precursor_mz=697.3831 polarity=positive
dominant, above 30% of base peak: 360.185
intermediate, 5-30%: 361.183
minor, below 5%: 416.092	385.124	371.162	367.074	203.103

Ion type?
[2M+Na]+
What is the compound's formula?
C15H26F3N3O2
Instrument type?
Bruker timsTOF Pro 2
Collision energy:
40 eV
Collision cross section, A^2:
249.3
